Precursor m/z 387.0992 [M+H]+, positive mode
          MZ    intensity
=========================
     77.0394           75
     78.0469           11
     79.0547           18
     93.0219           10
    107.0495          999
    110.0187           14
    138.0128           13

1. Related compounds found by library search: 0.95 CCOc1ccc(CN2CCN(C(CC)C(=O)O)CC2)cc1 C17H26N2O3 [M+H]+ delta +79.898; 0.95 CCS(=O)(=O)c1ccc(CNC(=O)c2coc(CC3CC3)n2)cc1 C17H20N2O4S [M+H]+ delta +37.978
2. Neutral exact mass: 386.0912
3. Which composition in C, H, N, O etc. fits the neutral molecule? C17H17F3N2O3S
4. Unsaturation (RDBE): 9
5. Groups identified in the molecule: amide; benzene ring; pyridine; trifluoromethyl
6. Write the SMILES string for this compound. CN(Cc1ccc(S(C)=O)cc1)C(=O)c1cccc(OCC(F)(F)F)n1
7. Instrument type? Bruker timsTOF Pro 2
8. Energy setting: 60 eV
9. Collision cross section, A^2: 182.4
